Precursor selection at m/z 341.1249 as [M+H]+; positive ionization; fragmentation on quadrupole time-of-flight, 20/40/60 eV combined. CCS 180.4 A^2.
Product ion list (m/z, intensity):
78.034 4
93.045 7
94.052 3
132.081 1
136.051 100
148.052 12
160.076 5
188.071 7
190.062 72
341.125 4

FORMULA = C17H16N4O4
GROUPS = carboxylic acid, amide, benzene ring, pyridine
SMILES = c1cccn2c(=O)n(CCC(=O)Nc3cccc(CC(=O)O)c3)nc12
